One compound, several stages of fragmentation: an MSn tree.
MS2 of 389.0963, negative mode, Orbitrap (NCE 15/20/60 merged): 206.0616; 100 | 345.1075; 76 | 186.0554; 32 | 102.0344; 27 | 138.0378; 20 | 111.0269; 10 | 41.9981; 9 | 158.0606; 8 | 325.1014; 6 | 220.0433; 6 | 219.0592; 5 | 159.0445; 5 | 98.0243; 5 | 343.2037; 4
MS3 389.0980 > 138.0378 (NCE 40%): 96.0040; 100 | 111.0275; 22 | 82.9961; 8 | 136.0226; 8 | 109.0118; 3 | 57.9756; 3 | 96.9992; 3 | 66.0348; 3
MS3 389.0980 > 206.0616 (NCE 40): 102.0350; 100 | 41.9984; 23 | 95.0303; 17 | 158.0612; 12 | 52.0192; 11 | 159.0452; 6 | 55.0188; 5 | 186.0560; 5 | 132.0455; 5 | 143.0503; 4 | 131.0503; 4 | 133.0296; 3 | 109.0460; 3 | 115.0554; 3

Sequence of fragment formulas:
C19H18FN2O4S- -(C12H10FNO4)-> C7H8NS-
Q: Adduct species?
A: [M-H]-
Q: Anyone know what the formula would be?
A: C19H19FN2O4S
Q: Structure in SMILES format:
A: O=C(CCC(=O)N1CCc2sccc2C1)NC(C(=O)O)c1ccccc1F
